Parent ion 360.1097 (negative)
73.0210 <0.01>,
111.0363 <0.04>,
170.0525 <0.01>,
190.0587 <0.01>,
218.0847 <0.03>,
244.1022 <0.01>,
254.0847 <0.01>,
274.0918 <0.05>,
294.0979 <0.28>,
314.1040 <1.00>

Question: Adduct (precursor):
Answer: [M+HCOO]-
Question: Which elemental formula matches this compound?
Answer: C13H13F4N5
Question: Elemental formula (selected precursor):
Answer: C14H14F4N5O2-
Question: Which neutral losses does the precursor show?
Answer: CH2O2 (formic acid from the adduct) to 314.1040
Question: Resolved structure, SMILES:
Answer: Fc1cccc(NCc2nnc3n2CC(C(F)(F)F)CC3)n1
Question: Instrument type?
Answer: Bruker timsTOF Pro 2
Question: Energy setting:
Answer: 20/40/60 eV combined
Question: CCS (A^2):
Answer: 173.7
